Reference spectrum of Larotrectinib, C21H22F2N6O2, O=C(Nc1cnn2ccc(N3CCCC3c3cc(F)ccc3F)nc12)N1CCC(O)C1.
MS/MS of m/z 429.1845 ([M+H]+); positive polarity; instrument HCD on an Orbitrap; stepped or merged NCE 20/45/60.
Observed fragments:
strong (>30%): 70.065 [C4H8N+] 88.075 [C4H10NO+] 127.035 [C7H5F2+] 167.067 [C10H9F2+] 342.116 [C17H14F2N5O+] 429.185 [C21H23F2N6O2+]
medium (5-30%): 114.055 [C5H8NO2+] 133.051 [C6H5N4+] 160.062 [C7H6N5+] 188.057 [C8H6N5O+] 228.088 [C11H10N5O+] 314.121 [C16H14F2N5+]
